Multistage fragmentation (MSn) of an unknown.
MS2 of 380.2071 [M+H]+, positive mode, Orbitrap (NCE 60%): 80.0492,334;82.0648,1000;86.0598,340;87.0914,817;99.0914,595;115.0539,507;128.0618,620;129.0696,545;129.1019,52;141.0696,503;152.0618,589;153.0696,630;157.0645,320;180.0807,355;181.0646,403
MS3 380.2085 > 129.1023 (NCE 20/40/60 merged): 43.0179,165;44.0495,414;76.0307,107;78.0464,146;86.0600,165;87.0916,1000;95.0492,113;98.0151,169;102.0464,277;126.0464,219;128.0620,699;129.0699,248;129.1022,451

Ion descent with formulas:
C21H26N5O2+ -(C15H13N3O)-> C6H13N2O+
- Which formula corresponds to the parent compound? C21H25N5O2
- Structure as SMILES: CC(=O)N1CCN(Cc2cn(CCOc3cccc4ccccc34)nn2)CC1
